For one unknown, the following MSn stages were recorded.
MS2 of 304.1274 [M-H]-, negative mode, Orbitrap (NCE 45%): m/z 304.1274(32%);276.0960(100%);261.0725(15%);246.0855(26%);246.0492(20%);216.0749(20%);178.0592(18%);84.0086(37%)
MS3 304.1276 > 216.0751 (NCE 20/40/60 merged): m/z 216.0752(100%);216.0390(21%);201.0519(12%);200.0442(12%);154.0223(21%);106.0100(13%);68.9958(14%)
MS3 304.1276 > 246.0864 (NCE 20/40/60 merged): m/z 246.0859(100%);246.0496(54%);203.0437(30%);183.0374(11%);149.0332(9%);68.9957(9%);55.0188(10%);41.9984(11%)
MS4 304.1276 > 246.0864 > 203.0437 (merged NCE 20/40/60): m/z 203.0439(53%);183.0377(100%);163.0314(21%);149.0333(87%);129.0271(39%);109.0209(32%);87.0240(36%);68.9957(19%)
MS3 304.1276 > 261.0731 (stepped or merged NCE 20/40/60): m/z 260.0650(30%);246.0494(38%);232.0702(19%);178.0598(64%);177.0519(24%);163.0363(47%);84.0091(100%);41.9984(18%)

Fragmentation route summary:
C13H17F3N3O2- -(C4H8O2)-> C9H9F3N3-
C13H17F3N3O2- -(C3H6O)-> C10H11F3N3O- -(C2H5N)-> C8H6F3N2O-
C13H17F3N3O2- -(C3H7)-> C10H10F3N3O2-
{"formula": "C13H18F3N3O2", "smiles": "COCC1(C(=O)Nc2c(C)c(C(F)(F)F)nn2C)CCC1"}
